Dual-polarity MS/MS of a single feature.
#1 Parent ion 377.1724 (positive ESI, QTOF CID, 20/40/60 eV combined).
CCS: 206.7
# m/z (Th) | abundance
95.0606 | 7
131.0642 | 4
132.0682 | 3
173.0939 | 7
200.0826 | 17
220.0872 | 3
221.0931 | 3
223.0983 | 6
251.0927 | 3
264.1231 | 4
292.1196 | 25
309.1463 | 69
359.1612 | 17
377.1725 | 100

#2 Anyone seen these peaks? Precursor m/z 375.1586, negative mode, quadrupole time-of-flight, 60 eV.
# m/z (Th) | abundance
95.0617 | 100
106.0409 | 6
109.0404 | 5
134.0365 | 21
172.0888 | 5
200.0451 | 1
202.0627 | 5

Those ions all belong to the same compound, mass 376.1651 from 377.1724 as [M+H]+; 376.1659 from 375.1586 as [M-H]-.
- Formula: C20H20N6O2
- Formula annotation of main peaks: from the [M-H]- precursor, 202.0627 C10H8N3O2-, 172.0888 C10H10N3-, 134.0365 C6H4N3O-, 106.0409 C5H4N3-, 95.0617 C5H7N2-
- Best-matching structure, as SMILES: Cc1cc(C)n(-c2ccc(C(=O)Nc3ccc(NC(=O)C4CC4)nc3)cn2)n1
